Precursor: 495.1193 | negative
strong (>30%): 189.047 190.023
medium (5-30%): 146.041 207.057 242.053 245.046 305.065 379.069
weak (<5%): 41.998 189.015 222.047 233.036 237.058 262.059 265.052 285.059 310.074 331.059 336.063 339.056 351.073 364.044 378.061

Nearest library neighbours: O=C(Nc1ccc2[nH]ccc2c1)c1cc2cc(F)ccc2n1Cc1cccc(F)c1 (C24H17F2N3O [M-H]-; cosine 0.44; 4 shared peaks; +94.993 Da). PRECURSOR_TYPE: [M-H]-. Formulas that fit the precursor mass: C24H16F4N6O2 (-1.0 ppm), C25H20F3N4O2P (-2.1 ppm), C13H26F6N4O5S2 (+3.4 ppm), C30H14F2N6 (+3.6 ppm); 237 CHNOPSFCl formulas within 5 ppm. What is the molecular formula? C24H16F4N6O2. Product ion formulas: 262.059 C13H7F3N3-; 242.053 C13H6F2N3-; 190.023 C6H3F3N3O-; 189.047 C10H6FN2O-; 146.041 C9H5FN-; 41.998 CNO-. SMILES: Cc1c(NC(=O)c2cc(C(N)=O)nc3cc(F)ccc23)c(C(F)(F)F)nn1Cc1ccc(C#N)cc1. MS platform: Orbitrap ID-X. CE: 45% (normalized).
